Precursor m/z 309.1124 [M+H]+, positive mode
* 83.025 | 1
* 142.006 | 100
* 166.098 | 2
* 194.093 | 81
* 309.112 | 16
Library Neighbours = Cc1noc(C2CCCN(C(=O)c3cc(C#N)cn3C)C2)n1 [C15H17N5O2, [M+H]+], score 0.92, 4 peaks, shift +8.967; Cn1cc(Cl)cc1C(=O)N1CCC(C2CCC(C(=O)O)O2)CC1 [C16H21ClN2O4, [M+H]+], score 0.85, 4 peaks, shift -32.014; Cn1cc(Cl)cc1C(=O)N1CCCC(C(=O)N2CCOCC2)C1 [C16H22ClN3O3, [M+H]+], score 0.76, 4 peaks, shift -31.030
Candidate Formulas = C10H18FN4O4P (+0.5 ppm), C14H17ClN4O2 (+3.6 ppm), C10H15F3N6S (+6.6 ppm); 52 CHNOPSFCl formulas within 10 ppm
Formula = C14H17ClN4O2
Groups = amide; piperidine; aryl chloride
Name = 1-(4-chloro-1-methyl-1H-pyrrole-2-carbonyl)-3-(3-methyl-1,2,4-oxadiazol-5-yl)piperidine
Smiles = o1nc(C)nc1C1CCCN(C(=O)c2cc(Cl)cn2C)C1
Instrument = Bruker timsTOF Pro 2
Collision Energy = 20 eV
Ccs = 167.3
